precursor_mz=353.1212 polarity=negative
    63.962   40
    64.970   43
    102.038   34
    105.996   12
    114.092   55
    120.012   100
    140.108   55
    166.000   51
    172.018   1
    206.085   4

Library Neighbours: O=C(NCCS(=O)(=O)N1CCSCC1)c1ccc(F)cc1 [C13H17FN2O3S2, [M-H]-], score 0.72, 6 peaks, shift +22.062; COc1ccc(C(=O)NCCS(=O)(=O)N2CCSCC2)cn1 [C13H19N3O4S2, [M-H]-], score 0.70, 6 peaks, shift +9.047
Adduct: [M+HCOO]-
Candidate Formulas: C12H24N2O3S2 (+0.5 ppm), C9H17FN6O5 (-4.7 ppm), C10H13FN10O (-9.0 ppm); 40 CHNOPSFCl formulas within 10 ppm
Formula: C12H24N2O3S2
Smiles: C1CSCCN1S(=O)(=O)CCNC(=O)C(CC)CC
Instrument: Bruker timsTOF Pro 2
Collision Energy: 60 eV
Ccs: 180.7
